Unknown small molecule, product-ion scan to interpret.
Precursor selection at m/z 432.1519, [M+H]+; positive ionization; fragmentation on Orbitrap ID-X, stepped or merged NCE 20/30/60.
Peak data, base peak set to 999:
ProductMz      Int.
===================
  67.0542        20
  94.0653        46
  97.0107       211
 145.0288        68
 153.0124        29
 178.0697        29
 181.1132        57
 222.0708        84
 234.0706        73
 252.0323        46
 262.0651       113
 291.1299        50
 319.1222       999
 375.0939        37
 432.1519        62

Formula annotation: C20H25N5O2S2. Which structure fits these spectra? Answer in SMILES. C1(C(=O)NC2CC2)CCCN(c2ccc(SCC(=O)NCc3cccs3)nn2)C1. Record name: N-CYCLOPROPYL-1-{6-[({[(THIOPHEN-2-YL)METHYL]CARBAMOYL}METHYL)SULFANYL]PYRIDAZIN-3-YL}PIPERIDINE-3-CARBOXAMIDE.
